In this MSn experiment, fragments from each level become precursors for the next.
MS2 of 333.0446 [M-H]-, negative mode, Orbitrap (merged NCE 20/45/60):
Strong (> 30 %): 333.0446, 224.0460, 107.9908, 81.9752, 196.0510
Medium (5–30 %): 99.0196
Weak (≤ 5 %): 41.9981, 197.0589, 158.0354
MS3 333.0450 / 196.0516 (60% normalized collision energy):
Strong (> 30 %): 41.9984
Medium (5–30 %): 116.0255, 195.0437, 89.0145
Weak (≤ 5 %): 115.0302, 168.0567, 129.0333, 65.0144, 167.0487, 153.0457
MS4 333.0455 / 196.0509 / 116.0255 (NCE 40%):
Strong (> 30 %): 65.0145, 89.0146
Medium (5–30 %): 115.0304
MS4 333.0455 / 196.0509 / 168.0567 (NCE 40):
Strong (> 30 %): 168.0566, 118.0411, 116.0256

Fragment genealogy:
C17H9N4O2S-, minus C6H3NOS gives C11H6N3O-, minus CO gives C10H6N3-
Question: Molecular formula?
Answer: C17H10N4O2S
Question: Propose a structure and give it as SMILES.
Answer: N#Cc1ccsc1C(=O)Nc1ccc2nc(-c3ccco3)[nH]c2c1
